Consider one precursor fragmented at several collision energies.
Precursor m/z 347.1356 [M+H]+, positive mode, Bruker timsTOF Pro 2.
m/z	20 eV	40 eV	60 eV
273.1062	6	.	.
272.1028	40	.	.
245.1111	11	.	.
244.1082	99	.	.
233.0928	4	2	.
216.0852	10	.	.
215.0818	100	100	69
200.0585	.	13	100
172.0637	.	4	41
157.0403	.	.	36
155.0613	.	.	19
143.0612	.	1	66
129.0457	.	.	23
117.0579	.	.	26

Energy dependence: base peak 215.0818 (C12H11N2O2+) at low CE -> 200.0585 (C11H8N2O2+) at high CE.
{"fragments": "272.1028 C14H14N3O3+; 244.1082 C13H14N3O2+; 215.0818 C12H11N2O2+; 200.0585 C11H8N2O2+; 172.0637 C10H8N2O+; 155.0613 C10H7N2+; 143.0612 C9H7N2+", "formula": "C16H18N4O5", "smiles": "COc1ccc(C)cc1-n1ccc(C(=O)NCC(=O)NCC(=O)O)n1"}
